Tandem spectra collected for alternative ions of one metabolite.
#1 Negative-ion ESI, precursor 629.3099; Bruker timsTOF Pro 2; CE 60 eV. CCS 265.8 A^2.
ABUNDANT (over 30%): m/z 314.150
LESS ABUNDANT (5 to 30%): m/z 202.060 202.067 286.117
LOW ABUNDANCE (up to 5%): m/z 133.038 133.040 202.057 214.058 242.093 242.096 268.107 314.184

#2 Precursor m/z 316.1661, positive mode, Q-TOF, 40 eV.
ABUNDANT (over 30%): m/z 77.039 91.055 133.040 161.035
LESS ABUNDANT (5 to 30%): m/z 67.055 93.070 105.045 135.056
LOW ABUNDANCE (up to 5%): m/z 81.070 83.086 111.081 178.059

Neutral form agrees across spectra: 315.1586 from 629.3099 as [2M-H]-, 315.1588 from 316.1661 as [M+H]+.
Elemental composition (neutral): C17H21N3O3
What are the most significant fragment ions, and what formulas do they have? from the [2M-H]- precursor, 314.150 C17H20N3O3-; 202.060 C10H8N3O2-
Any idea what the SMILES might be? C12(CCC1)C(NC(=O)c1ccc3[nH]c(=O)[nH]c3c1)CC2OCC
